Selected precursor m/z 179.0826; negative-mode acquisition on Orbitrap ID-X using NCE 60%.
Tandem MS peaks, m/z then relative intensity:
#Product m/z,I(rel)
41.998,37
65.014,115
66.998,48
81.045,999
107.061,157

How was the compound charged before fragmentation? [M-H]-
Monoisotopic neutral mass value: 180.0899
Give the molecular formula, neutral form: C9H12N2O2
Structural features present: carboxylic acid; imidazole
SMILES: O=C(O)CC1CCn2cncc2C1
